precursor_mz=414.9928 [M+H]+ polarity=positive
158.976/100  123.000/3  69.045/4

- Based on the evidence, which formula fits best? C18H14Cl4N2O
- Precursor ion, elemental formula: C18H15Cl4N2O+
- Label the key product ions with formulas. 158.976 C7H5Cl2+, 69.045 C3H5N2+
- What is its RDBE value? 11
- What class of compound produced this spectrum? Benzenoids > Benzene and substituted derivatives > Benzylethers
- Annotated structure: Clc1ccc(COC(Cn2ccnc2)c2ccc(Cl)cc2Cl)c(Cl)c1
- Which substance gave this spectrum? Miconazole
- Instrument: Orbitrap ID-X
- Collision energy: NCE 60
